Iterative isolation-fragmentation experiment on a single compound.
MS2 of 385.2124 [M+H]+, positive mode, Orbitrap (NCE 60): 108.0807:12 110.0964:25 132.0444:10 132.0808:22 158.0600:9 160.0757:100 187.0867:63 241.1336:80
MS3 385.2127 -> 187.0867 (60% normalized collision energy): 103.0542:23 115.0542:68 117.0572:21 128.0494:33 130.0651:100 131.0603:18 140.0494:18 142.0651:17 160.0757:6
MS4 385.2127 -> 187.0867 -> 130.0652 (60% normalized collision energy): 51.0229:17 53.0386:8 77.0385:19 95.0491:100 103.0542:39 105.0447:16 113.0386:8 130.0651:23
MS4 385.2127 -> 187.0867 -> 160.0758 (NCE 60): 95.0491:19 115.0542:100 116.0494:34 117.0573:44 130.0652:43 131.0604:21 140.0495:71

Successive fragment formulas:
C22H29N2O4+ -(C11H18O3)-> C11H11N2O+ -(C2H3NO)-> C9H8N+
C22H29N2O4+ -(C11H18O3)-> C11H11N2O+ -(CHN)-> C10H10NO+
1. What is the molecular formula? C22H28N2O4
2. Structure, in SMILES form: CCC1CN2CCC3(C(=O)Nc4ccccc43)C2CC1C(=COC)C(=O)OC
3. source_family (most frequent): Rubiaceae
